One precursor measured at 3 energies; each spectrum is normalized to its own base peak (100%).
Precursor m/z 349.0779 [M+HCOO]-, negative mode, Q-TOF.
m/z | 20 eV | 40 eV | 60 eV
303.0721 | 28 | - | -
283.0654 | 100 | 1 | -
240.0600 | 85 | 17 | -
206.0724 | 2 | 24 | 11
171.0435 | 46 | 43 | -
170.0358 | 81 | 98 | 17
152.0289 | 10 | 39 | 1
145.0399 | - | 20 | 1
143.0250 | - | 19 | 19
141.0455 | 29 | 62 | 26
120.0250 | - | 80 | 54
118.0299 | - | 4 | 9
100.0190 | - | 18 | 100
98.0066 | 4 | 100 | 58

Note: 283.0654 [C14H11N4OS-] is the top peak at low CE, replaced by 100.0190 [C7H2N-] once the energy is high.
Formula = C14H13FN4OS
Name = 1-[(4-cyano-2-fluorophenyl)methyl]-3-[(4-methyl-1,3-thiazol-2-yl)methyl]urea
Smiles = Cc1csc(CNC(=O)NCc2ccc(C#N)cc2F)n1
